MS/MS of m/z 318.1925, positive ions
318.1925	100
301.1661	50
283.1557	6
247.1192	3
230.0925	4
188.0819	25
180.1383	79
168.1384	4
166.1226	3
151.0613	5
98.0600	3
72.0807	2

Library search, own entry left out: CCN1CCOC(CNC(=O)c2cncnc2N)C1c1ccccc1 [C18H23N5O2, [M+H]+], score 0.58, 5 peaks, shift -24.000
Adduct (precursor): [M+H]+
Candidate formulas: C16H23N5O2 (+0.2 ppm), C11H24ClN9 (+2.9 ppm), C13H24FN5O3 (-3.5 ppm), C15H27NO6 (+4.4 ppm); 9 CHNOPSFCl formulas within 5 ppm
Which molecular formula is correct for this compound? C16H23N5O2
Precursor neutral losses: H3N (ammonia) to 301.1661, C4H9N (pyrrolidine) to 247.1192
Sum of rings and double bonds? 8
In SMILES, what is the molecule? NC(=O)c1nccnc1N1CCC(CC(=O)N2CCCC2)CC1
Which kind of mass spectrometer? Orbitrap ID-X
Which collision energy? NCE 20
